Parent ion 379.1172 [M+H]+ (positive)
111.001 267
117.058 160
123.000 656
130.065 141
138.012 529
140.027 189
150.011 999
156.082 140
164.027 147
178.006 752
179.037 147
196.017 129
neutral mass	378.1095
formula	C17H19ClN4O4
precursor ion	C17H20ClN4O4+
fragments	117.058 C8H7N+, 111.001 C6H4Cl+
rdbe	10
groups	carboxylic acid, amide, benzene ring, aryl chloride
name	3-{1-[1-(2-chlorophenyl)-1H-1,2,3-triazol-4-yl]-N-[(oxolan-2-yl)methyl]formamido}propanoic acid
smiles	O=C(O)CCN(CC1CCCO1)C(=O)c1cn(-c2ccccc2Cl)nn1
instrument	Bruker timsTOF Pro 2
collision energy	60 eV
ccs	271.5
